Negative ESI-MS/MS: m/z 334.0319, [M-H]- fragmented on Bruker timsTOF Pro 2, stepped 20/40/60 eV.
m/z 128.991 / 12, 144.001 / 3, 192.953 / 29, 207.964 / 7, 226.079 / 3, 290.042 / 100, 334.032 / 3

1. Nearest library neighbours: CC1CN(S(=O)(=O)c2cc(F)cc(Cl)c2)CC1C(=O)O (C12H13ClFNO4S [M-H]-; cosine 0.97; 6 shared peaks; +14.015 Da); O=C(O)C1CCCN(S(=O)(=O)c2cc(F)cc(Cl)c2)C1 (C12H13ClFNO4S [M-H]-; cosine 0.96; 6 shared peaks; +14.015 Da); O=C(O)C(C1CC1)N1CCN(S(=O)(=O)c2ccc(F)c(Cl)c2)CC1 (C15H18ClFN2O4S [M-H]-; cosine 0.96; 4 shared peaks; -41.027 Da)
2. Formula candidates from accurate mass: C13H15ClFNO4S (-0.8 ppm), C16H8F3NO4 (-4.1 ppm), C8H9F4N3O7 (+4.5 ppm), C7H13ClF2N5O4P (+9.0 ppm); 95 CHNOPSFCl formulas within 10 ppm
3. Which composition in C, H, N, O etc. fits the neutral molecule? C13H15ClFNO4S
4. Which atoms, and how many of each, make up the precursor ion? C13H14ClFNO4S-
5. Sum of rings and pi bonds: 6
6. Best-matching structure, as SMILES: CCC1C(C(=O)O)CCN1S(=O)(=O)c1cc(F)cc(Cl)c1
